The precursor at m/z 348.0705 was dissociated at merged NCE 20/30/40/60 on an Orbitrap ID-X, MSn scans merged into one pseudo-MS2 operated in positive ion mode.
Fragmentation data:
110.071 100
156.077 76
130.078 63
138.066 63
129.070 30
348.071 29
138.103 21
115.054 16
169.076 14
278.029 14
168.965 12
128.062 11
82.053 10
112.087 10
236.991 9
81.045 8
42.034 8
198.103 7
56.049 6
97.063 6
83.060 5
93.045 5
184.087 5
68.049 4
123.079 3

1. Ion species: [M+H]+
2. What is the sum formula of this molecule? C16H18BrN3O
3. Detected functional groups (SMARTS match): amide; benzene ring; pyrazole; aryl bromide
4. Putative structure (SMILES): CN(C(=O)C1(Cc2ccccc2Br)CC1)c1ccn(C)n1
